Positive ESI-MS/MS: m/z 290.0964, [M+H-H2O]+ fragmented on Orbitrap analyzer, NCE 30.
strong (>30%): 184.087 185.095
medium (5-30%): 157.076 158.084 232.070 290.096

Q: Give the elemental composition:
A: C14H17N3O3S
Q: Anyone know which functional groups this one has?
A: alcohol, sulfonamide, benzene ring, pyrazole
Q: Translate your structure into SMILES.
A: O=S(=O)(NCC(O)c1ccc(-n2cccn2)cc1)C1CC1
Q: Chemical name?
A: N-{2-hydroxy-2-[4-(1H-pyrazol-1-yl)phenyl]ethyl}cyclopropanesulfonamide
